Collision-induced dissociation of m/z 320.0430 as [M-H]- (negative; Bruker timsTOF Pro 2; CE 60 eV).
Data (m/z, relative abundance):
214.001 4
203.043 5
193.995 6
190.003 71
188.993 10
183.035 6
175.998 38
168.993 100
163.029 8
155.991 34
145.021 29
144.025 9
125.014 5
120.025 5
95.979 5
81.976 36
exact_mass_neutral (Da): 321.0496. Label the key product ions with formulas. 188.993 C9H2FN2S-, 175.998 C9H3FNS-, 155.991 C9H2NS-, 81.976 C3NS-. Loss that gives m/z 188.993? C4H6FN3O. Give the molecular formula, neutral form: C13H9F2N5OS. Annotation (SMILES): Cn1nncc1C(=O)Nc1nc(-c2cc(F)ccc2F)cs1.
